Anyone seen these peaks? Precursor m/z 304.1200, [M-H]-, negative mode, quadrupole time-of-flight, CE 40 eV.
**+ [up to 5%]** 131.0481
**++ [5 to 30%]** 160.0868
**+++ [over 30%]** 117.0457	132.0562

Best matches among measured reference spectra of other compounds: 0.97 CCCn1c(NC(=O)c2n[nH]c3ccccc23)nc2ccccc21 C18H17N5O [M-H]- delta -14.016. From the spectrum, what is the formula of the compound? C17H15N5O. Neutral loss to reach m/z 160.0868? C8H4N2O. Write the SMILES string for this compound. CCn1c(NC(=O)c2n[nH]c3ccccc23)nc2ccccc21.
